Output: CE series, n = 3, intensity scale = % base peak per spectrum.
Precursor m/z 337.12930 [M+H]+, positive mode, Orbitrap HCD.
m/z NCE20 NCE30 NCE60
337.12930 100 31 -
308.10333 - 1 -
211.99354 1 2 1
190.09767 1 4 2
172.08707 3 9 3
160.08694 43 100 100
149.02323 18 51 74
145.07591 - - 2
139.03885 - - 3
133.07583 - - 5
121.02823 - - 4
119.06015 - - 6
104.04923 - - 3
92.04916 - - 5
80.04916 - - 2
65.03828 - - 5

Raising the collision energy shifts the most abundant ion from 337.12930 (C18H17N4O3+) to 160.08694 (C9H10N3+).
MS2 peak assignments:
160.08694 C9H10N3+, 149.02323 C8H5O3+
Best-fit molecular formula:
C18H16N4O3
Structure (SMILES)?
n1c(C)cc2ncc3c(n12)CCN(C(=O)c1ccc2c(c1)OCO2)C3
